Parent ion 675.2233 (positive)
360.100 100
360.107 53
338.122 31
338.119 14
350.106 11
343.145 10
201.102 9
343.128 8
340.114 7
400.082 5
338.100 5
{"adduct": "[2M+H]+", "neutral_mass": "337.1096", "formula": "C15H19N3O4S", "precursor_ion": "C30H39N6O8S2+", "instrument": "Bruker timsTOF Pro 2", "collision_energy": "20 eV"}
